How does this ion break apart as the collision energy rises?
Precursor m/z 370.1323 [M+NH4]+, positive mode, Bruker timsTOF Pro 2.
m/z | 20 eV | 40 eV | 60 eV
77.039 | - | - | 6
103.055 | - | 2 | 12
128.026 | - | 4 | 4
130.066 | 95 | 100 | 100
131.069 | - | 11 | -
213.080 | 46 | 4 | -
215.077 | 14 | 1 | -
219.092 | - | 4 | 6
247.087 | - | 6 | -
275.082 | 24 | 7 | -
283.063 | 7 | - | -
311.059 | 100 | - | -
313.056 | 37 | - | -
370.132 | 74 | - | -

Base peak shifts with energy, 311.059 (C15H11N4O2S+) first, then 130.066 (C9H8N+) at the top of the ramp.
Question: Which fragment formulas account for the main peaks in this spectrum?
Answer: 311.059 C15H11N4O2S+; 130.066 C9H8N+; 103.055 C8H7+
Question: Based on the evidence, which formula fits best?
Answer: C18H16N4O2S
Question: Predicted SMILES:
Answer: COc1cccc2c1N(C(=O)c1cnc(-c3ncccn3)s1)CCC2
Question: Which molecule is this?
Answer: 8-methoxy-1-[2-(pyrimidin-2-yl)-1,3-thiazole-5-carbonyl]-1,2,3,4-tetrahydroquinoline
